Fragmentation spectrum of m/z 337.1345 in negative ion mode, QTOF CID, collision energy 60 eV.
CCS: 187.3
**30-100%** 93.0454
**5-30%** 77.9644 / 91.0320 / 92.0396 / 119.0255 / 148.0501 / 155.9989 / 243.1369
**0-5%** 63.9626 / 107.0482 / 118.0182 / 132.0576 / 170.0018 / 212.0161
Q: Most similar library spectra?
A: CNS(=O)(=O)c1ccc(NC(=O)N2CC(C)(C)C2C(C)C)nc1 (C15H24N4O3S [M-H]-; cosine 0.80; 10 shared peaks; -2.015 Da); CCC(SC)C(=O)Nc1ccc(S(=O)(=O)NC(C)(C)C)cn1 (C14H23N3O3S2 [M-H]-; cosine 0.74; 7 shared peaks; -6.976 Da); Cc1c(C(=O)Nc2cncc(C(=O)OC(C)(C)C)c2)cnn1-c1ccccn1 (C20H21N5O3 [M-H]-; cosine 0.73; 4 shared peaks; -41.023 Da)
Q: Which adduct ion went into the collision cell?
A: [M-H]-
Q: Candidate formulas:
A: C23H18N2O (-0.4 ppm), C15H22N4O3S (+1.5 ppm), C14H27ClN2O3S (-3.9 ppm), C14H25Cl2FN4 (-6.7 ppm), C12H24Cl2N6O (+8.6 ppm); 54 CHNOPSFCl formulas within 10 ppm
Q: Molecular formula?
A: C15H22N4O3S
Q: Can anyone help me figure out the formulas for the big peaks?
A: 243.1369 C14H17N3O-; 119.0255 C6H3N2O-; 93.0454 C5H5N2-
Q: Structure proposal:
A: CNS(=O)(=O)c1ccc(NC(=O)N2CCC3CCCCC32)nc1
